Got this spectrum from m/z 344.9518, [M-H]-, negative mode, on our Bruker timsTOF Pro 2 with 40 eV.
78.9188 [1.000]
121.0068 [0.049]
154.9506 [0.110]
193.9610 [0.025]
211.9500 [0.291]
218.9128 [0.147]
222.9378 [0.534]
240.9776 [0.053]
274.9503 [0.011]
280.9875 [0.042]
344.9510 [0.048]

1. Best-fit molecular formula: C9H10BrF3N2O2S
2. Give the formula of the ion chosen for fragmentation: C9H9BrF3N2O2S-
3. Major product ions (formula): 222.9378 C7H3BrF3-; 218.9128 C6H4BrO2S-; 154.9506 C6H4Br-; 121.0068 C2H5N2O2S-; 78.9188 Br-
4. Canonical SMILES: FC(F)(F)c1cc(Br)ccc1S(=O)(=O)NCCN
